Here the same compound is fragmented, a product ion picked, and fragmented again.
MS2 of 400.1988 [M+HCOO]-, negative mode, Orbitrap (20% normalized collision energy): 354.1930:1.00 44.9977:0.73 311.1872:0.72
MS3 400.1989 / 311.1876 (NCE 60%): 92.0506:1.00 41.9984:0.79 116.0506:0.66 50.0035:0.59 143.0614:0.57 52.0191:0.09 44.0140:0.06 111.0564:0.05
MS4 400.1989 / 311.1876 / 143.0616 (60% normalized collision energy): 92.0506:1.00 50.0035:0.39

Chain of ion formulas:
C20H26N5O4-, minus C2H3NO3 gives C18H23N4O-, minus C9H16N2O gives C9H7N2-
1. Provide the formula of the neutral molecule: C19H25N5O2
2. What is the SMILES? CC(C)(C)c1nn(-c2ccccc2)cc1C(=O)NC1CCN(C(N)=O)C1
